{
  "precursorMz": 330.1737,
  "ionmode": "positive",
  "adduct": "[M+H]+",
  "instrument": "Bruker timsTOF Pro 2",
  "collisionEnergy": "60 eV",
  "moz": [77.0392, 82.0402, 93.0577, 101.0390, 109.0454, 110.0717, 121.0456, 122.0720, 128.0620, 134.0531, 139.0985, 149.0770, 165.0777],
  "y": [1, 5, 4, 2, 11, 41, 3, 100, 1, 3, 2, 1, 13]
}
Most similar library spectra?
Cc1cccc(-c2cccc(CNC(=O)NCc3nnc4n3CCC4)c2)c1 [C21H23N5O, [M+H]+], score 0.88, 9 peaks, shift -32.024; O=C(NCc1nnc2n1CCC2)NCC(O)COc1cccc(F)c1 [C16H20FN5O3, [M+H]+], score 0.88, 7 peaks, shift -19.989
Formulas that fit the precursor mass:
C13H28FNO5S (-2.4 ppm), C17H20FN5O (+3.8 ppm), C15H30Cl2FNO (-7.4 ppm), C11H25F2N5O2S (-10.0 ppm); 33 CHNOPSFCl formulas within 10 ppm
Which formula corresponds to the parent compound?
C17H20FN5O
Which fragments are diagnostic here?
109.0454 = fluorobenzyl
Annotated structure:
O=C(NCc1nnc2n1CCC2)NCC1(c2cccc(F)c2)CC1
